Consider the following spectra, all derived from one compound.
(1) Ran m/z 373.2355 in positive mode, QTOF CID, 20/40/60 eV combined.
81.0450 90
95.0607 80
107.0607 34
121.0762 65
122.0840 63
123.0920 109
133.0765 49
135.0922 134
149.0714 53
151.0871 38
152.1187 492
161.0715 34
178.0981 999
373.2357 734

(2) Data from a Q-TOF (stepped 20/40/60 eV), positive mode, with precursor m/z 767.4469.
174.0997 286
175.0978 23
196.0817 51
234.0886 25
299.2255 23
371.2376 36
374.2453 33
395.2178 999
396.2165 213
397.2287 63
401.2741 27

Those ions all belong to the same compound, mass 372.2282 from 373.2355 as [M+H]+; 372.2288 from 767.4469 as [2M+Na]+.
Formula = C19H28N6O2
Fragments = from the [M+H]+ precursor, 178.0981 C9H12N3O+; 152.1187 C8H14N3+; 135.0922 C8H11N2+; 123.0920 C7H11N2+; 81.0450 C4H5N2+
Smiles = CC(NC(=O)N1CCCC(c2ncc[nH]2)C1)c1nc(C2CCCCC2)no1
